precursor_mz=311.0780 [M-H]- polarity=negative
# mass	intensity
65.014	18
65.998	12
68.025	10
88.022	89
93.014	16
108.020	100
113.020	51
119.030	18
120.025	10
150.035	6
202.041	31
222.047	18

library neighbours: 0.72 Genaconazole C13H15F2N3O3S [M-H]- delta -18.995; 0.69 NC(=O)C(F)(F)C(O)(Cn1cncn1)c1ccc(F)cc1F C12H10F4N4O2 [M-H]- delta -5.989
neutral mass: 312.0856
formula: C13H14F2N4OS
fragments: 113.020 C6H3F2-, 108.020 C4H2N3O-, 93.014 C6H2F-, 88.022 C3H6NS-, 65.014 C3HN2-
smiles: CC(C(N)=S)C(O)(Cn1cncn1)c1cc(F)ccc1F
instrument: Orbitrap ID-X
collision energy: NCE 60
